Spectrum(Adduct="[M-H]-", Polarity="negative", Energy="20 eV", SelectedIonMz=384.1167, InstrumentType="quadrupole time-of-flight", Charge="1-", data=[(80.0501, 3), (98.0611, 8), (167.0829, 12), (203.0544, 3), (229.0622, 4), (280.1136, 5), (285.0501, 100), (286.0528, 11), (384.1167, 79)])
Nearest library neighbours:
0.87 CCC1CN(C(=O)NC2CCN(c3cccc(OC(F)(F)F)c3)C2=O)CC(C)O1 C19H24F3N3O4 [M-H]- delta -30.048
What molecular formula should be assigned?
C17H18F3N3O4
Which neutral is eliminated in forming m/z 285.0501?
C5H9NO
SMILES:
c1ccc(OC(F)(F)F)cc1N1CCC(NC(=O)N2CC3CC2CO3)C1=O
